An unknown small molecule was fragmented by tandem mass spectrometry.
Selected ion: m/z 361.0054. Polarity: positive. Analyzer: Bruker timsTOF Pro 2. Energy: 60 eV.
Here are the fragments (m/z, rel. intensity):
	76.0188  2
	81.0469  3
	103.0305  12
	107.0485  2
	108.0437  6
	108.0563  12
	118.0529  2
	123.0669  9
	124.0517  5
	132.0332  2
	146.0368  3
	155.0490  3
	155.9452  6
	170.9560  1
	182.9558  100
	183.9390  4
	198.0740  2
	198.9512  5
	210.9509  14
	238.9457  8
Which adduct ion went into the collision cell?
[M+H]+
Molecular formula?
C13H9BrN6O2
Substance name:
6-bromo-4-[3-(1-methyl-1H-pyrazol-4-yl)-1,2,4-oxadiazol-5-yl]-2,3-dihydro-1H-1,3-benzodiazol-2-one
Structural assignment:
Cn1cc(-c2noc(-c3cc(Br)cc4[nH]c(=O)[nH]c34)n2)cn1
